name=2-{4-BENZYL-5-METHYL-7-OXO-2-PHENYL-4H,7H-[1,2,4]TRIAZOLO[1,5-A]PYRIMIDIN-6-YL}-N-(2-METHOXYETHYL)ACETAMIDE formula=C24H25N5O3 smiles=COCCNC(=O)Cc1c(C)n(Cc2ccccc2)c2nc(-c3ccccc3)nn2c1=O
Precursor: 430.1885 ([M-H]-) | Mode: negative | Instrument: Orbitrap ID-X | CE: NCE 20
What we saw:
mz,intensity,formula
159.068,83,
249.115,999,
339.134,92,C17H17N5O3-
430.189,230,C24H24N5O3-
